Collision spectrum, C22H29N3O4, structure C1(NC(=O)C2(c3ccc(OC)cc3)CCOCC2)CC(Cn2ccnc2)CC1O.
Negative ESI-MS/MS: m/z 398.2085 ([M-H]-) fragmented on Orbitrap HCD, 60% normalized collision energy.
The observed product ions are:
# major, over 30%
41.9983; 67.0301; 175.0771
# moderate, 5 to 30%
145.0662; 152.1193; 209.1410
